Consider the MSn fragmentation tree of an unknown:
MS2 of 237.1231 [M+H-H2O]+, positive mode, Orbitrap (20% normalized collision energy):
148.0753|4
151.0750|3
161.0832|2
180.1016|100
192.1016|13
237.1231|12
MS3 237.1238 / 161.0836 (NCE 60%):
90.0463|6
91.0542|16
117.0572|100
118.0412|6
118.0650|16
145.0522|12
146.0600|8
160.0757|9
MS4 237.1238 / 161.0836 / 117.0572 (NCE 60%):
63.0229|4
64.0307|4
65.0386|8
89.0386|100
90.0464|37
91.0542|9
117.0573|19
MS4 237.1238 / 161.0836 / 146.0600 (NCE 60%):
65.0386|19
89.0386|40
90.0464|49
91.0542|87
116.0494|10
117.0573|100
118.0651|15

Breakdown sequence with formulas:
C12H17N2O3+, minus C2H6NO2 gives C10H11NO+, minus C2H4O gives C8H7N+
C12H17N2O3+, minus C2H6NO2 gives C10H11NO+, minus CH3 gives C9H8NO+
1. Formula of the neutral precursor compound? C12H18N2O4
2. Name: midodrine
3. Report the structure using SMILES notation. COc1ccc(OC)c(C(O)CNC(=O)CN)c1
